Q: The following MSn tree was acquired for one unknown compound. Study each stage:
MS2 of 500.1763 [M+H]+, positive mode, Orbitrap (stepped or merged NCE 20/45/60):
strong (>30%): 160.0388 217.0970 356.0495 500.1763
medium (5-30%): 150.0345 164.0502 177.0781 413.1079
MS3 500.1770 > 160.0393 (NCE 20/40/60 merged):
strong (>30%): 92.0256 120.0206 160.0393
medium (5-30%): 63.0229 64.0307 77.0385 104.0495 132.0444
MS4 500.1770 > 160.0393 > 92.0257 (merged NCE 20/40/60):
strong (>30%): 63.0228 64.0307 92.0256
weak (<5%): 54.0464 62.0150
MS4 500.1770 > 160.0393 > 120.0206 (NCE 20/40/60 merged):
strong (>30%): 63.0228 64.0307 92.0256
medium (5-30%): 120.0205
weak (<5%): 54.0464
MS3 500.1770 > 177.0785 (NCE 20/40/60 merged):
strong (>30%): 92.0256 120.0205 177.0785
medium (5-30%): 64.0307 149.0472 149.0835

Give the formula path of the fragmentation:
C24H27FN5O4S+ -(C15H21FN4O2S)-> C9H6NO2+ -(C3H2NO)-> C6H4O+
C24H27FN5O4S+ -(C15H21FN4O2S)-> C9H6NO2+ -(C2H2N)-> C7H4O2+
Formula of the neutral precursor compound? C24H26FN5O4S
Name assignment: N-(2-FLUOROPHENYL)-5-[(4-{[3-(MORPHOLIN-4-YL)PROPYL]CARBAMOYL}PHENOXY)METHYL]-1,3,4-THIADIAZOLE-2-CARBOXAMIDE
What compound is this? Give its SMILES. O=C(NCCCN1CCOCC1)c1ccc(OCc2nnc(C(=O)Nc3ccccc3F)s2)cc1
